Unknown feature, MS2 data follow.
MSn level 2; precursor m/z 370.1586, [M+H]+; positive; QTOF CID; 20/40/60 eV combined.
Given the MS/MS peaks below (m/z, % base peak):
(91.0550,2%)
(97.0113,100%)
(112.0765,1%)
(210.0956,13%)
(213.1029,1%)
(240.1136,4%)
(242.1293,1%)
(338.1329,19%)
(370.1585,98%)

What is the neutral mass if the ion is [M+H]+? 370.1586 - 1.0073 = 369.1513 Da.
Mass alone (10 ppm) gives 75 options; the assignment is C20H23N3O2S, error +0.6 ppm, RDBE 11.
Main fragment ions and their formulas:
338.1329 C19H20N3OS+, loss of methanol (CH4O)
240.1136 C14H14N3O+, loss of C6H10OS
210.0956 C11H16NOS+, loss of C9H8N2O
97.0113 C5H5S+, loss of C15H19N3O2
Identity: 4-(3-benzyl-1,2,4-oxadiazol-5-yl)-4-methoxy-1-[(thiophen-3-yl)methyl]piperidine, C20H23N3O2S, structure COC1(c2nc(Cc3ccccc3)no2)CCN(Cc2ccsc2)CC1.
